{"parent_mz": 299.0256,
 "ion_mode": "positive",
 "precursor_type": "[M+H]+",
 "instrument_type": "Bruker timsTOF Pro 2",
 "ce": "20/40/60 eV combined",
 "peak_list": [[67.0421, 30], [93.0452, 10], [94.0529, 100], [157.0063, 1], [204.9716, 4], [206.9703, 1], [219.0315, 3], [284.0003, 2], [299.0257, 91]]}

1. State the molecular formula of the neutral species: C12H11ClN2O3S
2. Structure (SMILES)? COc1ccc(Cl)cc1S(=O)(=O)Nc1cccnc1
3. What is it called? 5-chloro-2-methoxy-N-(pyridin-3-yl)benzene-1-sulfonamide
